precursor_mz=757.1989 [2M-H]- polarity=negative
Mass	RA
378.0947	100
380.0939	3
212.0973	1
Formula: C17H21N3O3S2
Instrument: Bruker timsTOF Pro 2
Collision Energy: stepped 20/40/60 eV
Ccs: 265.0
